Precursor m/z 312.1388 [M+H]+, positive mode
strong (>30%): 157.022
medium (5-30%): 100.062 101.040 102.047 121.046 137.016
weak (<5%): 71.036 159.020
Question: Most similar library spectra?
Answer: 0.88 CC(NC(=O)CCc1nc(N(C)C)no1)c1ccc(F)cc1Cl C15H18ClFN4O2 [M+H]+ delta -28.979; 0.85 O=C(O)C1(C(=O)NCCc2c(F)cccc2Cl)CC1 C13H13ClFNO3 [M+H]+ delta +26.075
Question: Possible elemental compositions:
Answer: C14H19ClFN5 (+0.7 ppm), C12H23FNO5P (+5.6 ppm), C17H17F4N (+5.8 ppm), C16H22ClNO3 (+8.7 ppm); 34 CHNOPSFCl formulas within 10 ppm
Question: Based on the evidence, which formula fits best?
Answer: C14H19ClFN5
Question: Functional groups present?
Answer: secondary amine; benzene ring; aryl fluoride; aryl chloride
Question: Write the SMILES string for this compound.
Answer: CC(NCc1nnnn1C(C)(C)C)c1ccc(F)cc1Cl
Question: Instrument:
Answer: Bruker timsTOF Pro 2
Question: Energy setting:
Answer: 40 eV
Question: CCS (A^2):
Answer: 243.9
